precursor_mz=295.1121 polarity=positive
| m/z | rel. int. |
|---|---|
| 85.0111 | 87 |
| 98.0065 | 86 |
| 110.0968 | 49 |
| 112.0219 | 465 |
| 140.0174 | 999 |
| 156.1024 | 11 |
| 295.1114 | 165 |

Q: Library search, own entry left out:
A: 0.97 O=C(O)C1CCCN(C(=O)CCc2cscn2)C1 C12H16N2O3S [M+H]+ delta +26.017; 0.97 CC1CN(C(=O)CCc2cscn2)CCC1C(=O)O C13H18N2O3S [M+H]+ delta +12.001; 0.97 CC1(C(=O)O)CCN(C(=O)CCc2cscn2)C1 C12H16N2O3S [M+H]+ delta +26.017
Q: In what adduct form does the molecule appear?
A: [M+H]+
Q: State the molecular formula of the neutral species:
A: C14H18N2O3S
Q: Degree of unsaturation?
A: 7
Q: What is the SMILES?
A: O=C(O)C1C2CCCC2CN1C(=O)CCc1cscn1
Q: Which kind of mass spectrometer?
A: Bruker timsTOF Pro 2
Q: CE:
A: stepped 20/40/60 eV
